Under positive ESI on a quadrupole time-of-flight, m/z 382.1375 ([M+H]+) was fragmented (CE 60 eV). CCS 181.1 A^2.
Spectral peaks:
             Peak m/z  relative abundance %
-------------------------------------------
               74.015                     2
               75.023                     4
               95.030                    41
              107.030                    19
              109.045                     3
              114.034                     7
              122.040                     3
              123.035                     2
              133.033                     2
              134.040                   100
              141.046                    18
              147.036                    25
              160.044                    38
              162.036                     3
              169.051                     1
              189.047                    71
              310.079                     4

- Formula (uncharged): C21H17F2N3O2
- Determine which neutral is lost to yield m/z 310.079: C4H8O
- Note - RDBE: 14
- What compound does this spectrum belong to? N-cyclobutyl-N,1-bis(4-fluorophenyl)-4-oxo-1,4-dihydropyridazine-3-carboxamide
- In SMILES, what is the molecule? O=C(c1nn(-c2ccc(F)cc2)ccc1=O)N(c1ccc(F)cc1)C1CCC1
